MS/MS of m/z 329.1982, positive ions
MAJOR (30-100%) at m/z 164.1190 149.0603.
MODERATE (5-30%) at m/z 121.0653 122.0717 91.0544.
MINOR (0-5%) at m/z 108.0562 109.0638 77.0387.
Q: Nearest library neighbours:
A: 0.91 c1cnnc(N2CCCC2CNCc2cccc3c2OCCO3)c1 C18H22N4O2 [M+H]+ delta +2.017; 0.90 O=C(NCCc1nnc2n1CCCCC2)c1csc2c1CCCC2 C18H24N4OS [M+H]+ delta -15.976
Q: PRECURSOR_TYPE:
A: [M+H]+
Q: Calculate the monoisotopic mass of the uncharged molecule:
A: 328.1899
Q: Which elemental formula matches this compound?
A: C18H24N4O2
Q: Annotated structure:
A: COc1cc(C(=O)NCCc2nnc3n2CCCCC3)ccc1C
Q: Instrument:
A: Bruker timsTOF Pro 2
Q: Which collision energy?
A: 40 eV
Q: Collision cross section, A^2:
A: 187.3
